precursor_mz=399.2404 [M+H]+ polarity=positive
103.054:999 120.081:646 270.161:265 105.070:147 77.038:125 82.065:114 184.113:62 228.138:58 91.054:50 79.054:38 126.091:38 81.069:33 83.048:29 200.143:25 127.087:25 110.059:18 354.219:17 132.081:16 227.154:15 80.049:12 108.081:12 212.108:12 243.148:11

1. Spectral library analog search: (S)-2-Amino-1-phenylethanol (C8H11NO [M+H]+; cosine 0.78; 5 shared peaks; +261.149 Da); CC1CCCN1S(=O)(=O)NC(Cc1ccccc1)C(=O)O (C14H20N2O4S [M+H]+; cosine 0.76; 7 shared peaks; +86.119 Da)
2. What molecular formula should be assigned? C22H30N4O3
3. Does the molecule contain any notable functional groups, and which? amide, primary amine, benzene ring, piperidine
4. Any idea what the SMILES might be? CC(N)(C(=O)N1CCC(Cc2nc(C3CCOCC3)no2)CC1)c1ccccc1
5. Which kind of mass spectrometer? Bruker timsTOF Pro 2
6. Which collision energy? 60 eV
7. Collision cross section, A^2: 192.0
